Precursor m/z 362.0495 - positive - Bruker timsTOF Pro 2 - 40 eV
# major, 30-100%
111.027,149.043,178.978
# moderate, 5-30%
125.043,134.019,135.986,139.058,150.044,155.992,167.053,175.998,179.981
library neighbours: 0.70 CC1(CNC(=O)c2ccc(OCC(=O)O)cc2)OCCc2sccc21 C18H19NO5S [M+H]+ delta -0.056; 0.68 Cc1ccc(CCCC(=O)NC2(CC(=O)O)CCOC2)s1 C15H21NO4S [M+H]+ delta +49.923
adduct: [M+H]+
formula: C15H14F3NO2S2
fragments: 178.978 C6H2F3OS+, 167.053 C9H11OS+, 139.058 C8H11S+
groups: amide, thiophene, trifluoromethyl
smiles: CC1(CNC(=O)c2ccsc2C(F)(F)F)OCCc2sccc21
